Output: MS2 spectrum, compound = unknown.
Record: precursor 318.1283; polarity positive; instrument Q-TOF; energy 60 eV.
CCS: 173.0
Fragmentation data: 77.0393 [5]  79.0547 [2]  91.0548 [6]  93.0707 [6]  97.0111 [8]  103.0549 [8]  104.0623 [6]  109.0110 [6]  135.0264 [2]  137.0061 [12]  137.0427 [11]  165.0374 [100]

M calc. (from [M+H]+): 318.1283 - 1.0073 = 317.1210 Da
Got 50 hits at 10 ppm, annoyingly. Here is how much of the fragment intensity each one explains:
C13H20FN3O3S +0.3 ppm, 100%
C14H24NO3PS -1.3 ppm, 100%
C16H19N3O2S +3.9 ppm, 100%
C11H20ClN7S +6.6 ppm, 100%
C13H23N3O2S2 -6.8 ppm, 100%
Peak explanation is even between C16H19N3O2S and C11H20ClN7S. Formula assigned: C16H19N3O2S (+3.9 ppm, RDBE 9).
Fragment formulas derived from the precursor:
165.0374 C9H9OS+, loss of C7H11N3O
137.0427 C8H9S+, loss of C8H11N3O2
137.0061 C7H5OS+, loss of C9H15N3O
109.0110 C6H5S+, loss of C10H15N3O2
97.0111 C5H5S+, loss of C11H15N3O2
Substructures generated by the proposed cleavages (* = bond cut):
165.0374 *C(=O)c1cc2c(s1)CCCC2
137.0427 *c1cc2c(s1)CCCC2
Formula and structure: C16H19N3O2S; Cc1nc(C2CCCN2C(=O)c2cc3c(s2)CCCC3)no1
